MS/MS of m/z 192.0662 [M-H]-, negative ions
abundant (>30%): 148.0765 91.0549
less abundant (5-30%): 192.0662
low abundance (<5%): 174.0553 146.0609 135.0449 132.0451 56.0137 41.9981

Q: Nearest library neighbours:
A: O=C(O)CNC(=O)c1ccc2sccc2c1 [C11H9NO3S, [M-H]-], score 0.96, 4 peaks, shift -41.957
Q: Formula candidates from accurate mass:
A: C8H13F2NS (-1.0 ppm), C10H11NO3 (-2.2 ppm), C5H12ClN5O (+2.3 ppm)
Q: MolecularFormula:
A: C10H11NO3
Q: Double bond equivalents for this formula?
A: 6
Q: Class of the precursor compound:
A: Benzene and substituted derivatives / Benzoic acids and derivatives
Q: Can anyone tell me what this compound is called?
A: 2-Methylhippuric acid
Q: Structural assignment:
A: Cc1ccccc1C(=O)NCC(=O)O
Q: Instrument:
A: Orbitrap ID-X
Q: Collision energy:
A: NCE 30%
